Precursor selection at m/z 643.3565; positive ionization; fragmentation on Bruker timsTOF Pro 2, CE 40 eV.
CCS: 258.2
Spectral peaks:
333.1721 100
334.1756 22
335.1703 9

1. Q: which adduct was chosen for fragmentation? [2M+Na]+
2. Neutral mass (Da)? 310.1827
3. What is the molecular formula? C15H26N4OS
4. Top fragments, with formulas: 333.1721 C15H26N4NaOS+
